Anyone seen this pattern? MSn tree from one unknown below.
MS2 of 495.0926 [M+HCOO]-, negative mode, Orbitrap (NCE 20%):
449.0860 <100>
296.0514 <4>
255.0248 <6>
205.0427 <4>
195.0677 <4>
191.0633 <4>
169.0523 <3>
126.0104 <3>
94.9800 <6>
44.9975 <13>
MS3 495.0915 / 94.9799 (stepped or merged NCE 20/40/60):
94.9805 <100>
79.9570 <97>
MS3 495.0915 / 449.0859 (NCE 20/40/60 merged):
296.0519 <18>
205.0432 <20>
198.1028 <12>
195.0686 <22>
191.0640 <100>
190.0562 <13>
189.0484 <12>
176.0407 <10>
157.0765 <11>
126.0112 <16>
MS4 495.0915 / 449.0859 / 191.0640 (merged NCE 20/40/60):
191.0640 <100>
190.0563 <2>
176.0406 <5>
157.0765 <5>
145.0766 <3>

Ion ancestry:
C21H24ClN4O4S2-, minus CH2O2 gives C20H22ClN4O2S2-
Chemical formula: C20H23ClN4O2S2. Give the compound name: 1-(3-CHLOROPHENYL)-4-{[2,5-DIMETHYL-4-(3-METHYL-1H-PYRAZOL-5-YL)THIOPHEN-3-YL]SULFONYL}PIPERAZINE. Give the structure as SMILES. Cc1sc(C)c(S(=O)(=O)N2CCN(c3cccc(Cl)c3)CC2)c1-c1cc(C)[nH]n1.
